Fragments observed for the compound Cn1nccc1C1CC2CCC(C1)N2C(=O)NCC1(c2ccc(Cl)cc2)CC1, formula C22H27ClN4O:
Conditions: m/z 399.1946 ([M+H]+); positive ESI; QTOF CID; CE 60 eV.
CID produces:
mz         Relative   assignment
77.039     0.098      C6H5+
82.066     0.506      C5H8N+
91.055     0.148      C7H7+
93.070     0.195      C7H9+
95.061     0.133      C5H7N2+
110.097    0.402      C7H12N+
137.016    0.105      C8H6Cl+
192.150    1.000      C11H18N3+
CCS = 188.0
